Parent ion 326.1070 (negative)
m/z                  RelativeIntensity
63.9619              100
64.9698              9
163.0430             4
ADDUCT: [M-H]-
NEUTRAL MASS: 327.1140
CANDIDATE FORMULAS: C15H21NO5S (+0.7 ppm), C10H19ClF5N3O (+1.8 ppm), C12H22FNO6S (-2.8 ppm), C10H22ClN5O3S (+3.3 ppm), C8H19ClFN9S (-4.3 ppm); 24 CHNOPSFCl formulas within 5 ppm
FORMULA: C15H21NO5S
SMILES: Cc1cccc(C(NS(=O)(=O)CC2CCCCO2)C(=O)O)c1
INSTRUMENT: Orbitrap ID-X
COLLISION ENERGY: NCE 60%
